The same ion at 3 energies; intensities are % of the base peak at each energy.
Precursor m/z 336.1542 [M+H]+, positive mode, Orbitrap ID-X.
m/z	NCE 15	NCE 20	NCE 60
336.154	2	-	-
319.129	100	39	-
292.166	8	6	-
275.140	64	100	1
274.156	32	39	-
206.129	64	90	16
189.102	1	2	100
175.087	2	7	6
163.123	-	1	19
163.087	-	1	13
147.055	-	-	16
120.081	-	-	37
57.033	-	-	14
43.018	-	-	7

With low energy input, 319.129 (C16H19N2O5+) is the prominent product ion; with high energy input, 189.102 (C11H13N2O+) is.
Which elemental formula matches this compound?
C16H21N3O5
SMILES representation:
COC(C)(C(=O)O)C(=O)N1CCN(c2ccc(C(N)=O)cc2)CC1
